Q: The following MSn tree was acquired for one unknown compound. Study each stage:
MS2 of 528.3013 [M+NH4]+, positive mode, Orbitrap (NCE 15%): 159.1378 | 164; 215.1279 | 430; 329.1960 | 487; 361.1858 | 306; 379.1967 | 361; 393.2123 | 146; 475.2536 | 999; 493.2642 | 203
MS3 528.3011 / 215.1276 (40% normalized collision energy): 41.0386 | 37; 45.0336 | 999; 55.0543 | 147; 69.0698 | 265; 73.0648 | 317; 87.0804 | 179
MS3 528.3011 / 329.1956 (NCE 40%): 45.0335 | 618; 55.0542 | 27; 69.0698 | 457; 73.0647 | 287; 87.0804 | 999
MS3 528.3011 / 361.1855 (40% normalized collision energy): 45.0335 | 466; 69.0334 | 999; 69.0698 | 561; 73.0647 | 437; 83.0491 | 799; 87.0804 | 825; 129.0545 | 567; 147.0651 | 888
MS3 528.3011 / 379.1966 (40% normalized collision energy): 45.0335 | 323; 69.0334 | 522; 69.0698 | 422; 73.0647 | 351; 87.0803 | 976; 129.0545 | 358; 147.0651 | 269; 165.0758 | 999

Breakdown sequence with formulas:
C23H46NO12+, minus C12H27NO8 gives C11H19O4+
C23H46NO12+, minus C6H17NO6 gives C17H29O6+
C23H46NO12+, minus C6H17NO4 gives C17H29O8+
C23H46NO12+, minus C6H15NO3 gives C17H31O9+
Q: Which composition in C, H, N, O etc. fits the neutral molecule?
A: C23H42O12
Q: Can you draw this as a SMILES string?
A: CCC(C)C(O)C(=O)OC(C(=O)OC(C(=O)OCC(O)C(O)C(O)C(O)CO)C(C)CC)C(C)C
